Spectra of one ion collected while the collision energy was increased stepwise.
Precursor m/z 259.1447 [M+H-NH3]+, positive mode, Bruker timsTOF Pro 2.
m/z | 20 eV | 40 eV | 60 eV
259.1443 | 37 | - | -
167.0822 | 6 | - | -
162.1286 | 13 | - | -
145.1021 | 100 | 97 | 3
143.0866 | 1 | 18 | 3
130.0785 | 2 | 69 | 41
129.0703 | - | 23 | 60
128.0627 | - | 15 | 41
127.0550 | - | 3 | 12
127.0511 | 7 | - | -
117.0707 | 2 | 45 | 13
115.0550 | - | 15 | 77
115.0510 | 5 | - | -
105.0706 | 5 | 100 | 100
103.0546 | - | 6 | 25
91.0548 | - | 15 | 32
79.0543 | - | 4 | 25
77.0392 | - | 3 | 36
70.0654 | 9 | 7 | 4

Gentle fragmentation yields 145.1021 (C11H13+) as the main ion, while stronger fragmentation makes 105.0706 (C8H9+) the main ion.
Q: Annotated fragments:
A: 162.1286 C11H16N+, 145.1021 C11H13+, 143.0866 C11H11+, 130.0785 C10H10+, 129.0703 C10H9+, 128.0627 C10H8+, 127.0550 C10H7+, 117.0707 C9H9+
Q: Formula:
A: C15H21N3O2
Q: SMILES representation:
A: Cc1cccc(C2CCCN2C(=O)CCNC(N)=O)c1
